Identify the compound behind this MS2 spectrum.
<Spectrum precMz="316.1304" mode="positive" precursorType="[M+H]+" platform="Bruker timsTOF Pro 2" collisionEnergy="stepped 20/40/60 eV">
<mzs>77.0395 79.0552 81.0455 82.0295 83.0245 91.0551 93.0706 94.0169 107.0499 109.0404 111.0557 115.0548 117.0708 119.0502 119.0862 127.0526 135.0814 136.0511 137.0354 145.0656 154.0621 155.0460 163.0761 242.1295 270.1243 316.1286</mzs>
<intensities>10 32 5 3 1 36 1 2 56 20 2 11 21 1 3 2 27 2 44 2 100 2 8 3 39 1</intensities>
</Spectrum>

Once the [M+H]+ adduct is accounted for, M = 316.1304 - 1.0073 = 315.1231 Da.
Neutral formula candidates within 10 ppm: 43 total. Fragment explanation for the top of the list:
C13H18FN3O5 +0.2 ppm, 100%
C16H17N3O4 +3.9 ppm, 100%
C11H18ClN7O2 +6.6 ppm, 100%
Coverage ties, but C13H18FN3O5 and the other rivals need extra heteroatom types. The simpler C16H17N3O4 is right (+3.9 ppm; RDBE 10).
Formulas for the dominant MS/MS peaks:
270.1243 C15H16N3O2+, loss of formic acid (or H2O + CO) (CH2O2)
154.0621 C6H8N3O2+, loss of C10H10O2
137.0354 C6H5N2O2+, loss of C10H13NO2
107.0499 C7H7O+, loss of C9H11N3O3
91.0551 C7H7+, loss of C9H11N3O4
Substructures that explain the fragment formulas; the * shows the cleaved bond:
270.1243 *C(CC)(NC(=O)c1ccc(OC)nn1)c1ccccc1
154.0621 *NC(=O)c1ccc(OC)nn1
137.0354 *C(=O)c1ccc(OC)nn1
Output: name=2-[(6-methoxypyridazin-3-yl)formamido]-2-phenylbutanoic acid; formula=C16H17N3O4; smiles=CCC(NC(=O)c1ccc(OC)nn1)(C(=O)O)c1ccccc1
